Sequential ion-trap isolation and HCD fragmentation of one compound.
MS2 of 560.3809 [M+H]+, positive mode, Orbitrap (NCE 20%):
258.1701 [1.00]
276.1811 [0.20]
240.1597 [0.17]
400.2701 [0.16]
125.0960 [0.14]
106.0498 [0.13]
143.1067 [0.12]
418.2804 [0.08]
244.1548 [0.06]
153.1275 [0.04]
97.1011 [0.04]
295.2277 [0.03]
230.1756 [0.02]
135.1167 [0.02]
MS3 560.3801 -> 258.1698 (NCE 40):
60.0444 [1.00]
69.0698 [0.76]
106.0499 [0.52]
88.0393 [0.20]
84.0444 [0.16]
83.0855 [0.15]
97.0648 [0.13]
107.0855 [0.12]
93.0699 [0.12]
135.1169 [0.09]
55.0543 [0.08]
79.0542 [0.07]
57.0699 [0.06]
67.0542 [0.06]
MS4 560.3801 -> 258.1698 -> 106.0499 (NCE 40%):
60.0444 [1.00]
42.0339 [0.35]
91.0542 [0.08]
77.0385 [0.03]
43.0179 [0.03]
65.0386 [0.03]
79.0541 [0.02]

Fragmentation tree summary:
C29H54NO9+ -(C16H30O5)-> C13H24NO4+ -(C10H16O)-> C3H8NO3+
formula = C29H53NO9
class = Carboxylic acids and derivatives / Amino acids, peptides, and analogues
smiles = CC(C)CCCCC(CC(=O)NC(CO)C(=O)O)OC(=O)CC(CCC(C)C)OC(=O)CC(O)CCC(C)C
name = 3-hydroxy-2-[3-[3-(3-hydroxy-6-methylheptanoyl)oxy-6-methylheptanoyl]oxy-8-methylnonanoyl]amino]propanoic acid
